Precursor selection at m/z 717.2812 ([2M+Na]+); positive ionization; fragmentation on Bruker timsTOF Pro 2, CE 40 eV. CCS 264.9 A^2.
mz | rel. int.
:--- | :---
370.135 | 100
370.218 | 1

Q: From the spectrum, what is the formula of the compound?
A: C15H20F3N3O3
Q: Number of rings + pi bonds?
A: 6
